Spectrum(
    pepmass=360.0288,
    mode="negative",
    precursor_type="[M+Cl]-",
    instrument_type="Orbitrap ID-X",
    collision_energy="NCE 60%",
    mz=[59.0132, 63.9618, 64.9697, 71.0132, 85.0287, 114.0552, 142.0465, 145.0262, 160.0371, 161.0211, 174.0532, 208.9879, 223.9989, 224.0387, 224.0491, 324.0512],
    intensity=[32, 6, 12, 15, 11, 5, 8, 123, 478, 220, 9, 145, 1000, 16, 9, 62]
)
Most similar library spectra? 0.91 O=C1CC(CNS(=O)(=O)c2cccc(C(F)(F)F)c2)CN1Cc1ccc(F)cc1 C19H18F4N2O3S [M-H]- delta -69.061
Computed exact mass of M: 325.0596
Which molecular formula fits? C12H14F3NO4S
Note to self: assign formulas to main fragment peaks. 324.0512 C12H13F3NO4S-, 59.0132 C2H3O2-
How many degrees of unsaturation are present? 5
Give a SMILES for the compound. O=S(=O)(NCC1(O)CCOC1)c1ccc(C(F)(F)F)cc1
